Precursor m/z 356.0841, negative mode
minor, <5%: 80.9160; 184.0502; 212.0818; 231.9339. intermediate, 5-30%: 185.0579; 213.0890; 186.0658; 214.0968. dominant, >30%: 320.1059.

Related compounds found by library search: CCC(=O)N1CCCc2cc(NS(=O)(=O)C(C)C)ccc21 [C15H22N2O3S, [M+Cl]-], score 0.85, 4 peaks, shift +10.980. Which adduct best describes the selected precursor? [M+Cl]-. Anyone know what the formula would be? C15H19N3O3S. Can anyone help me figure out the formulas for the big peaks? 320.1059 C15H18N3O3S-. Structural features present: aniline nitrogen; sulfonamide; benzene ring. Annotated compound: N-[3-(6-ethoxypyridazin-3-yl)phenyl]propane-1-sulfonamide. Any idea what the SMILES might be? CCCS(=O)(=O)Nc1cccc(-c2ccc(OCC)nn2)c1. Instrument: Orbitrap ID-X. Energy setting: merged NCE 15/20/60.
